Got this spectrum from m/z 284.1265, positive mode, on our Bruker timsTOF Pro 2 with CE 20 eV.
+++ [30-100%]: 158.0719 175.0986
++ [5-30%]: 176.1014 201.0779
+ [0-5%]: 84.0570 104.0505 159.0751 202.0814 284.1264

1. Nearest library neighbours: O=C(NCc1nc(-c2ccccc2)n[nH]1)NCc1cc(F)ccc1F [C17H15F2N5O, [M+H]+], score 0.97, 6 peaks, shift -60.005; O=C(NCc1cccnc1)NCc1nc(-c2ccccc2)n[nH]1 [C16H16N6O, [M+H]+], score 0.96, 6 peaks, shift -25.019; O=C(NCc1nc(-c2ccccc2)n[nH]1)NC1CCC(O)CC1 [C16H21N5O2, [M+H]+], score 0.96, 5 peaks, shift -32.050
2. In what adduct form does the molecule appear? [M+H]+
3. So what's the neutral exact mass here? 283.1182
4. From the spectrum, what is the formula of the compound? C13H13N7O
5. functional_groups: urea, benzene ring, pyrazole
6. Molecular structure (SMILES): O=C(NCc1nc(-c2ccccc2)n[nH]1)Nc1cn[nH]c1
